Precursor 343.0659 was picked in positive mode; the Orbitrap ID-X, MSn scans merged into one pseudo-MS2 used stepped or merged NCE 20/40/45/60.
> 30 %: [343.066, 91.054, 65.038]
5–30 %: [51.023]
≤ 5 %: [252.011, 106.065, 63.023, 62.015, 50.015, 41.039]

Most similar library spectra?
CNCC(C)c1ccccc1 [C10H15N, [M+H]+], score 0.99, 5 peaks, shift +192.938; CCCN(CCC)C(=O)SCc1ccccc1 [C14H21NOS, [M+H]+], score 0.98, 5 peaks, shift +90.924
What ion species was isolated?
[M+H]+
Monoisotopic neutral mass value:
342.0594
Neutral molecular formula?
C18H15ClN2OS
Precursor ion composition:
C18H16ClN2OS+
Which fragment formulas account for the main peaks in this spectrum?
91.054 C7H7+
Key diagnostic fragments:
91.054 = benzyl/tropylium
Any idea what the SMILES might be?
c1cc(C)ccc1-n1ncc(SCc2ccccc2)c(Cl)c1=O
Compound:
5-(benzylsulfanyl)-4-chloro-2-(4-methylphenyl)-3(2H)-pyridazinone
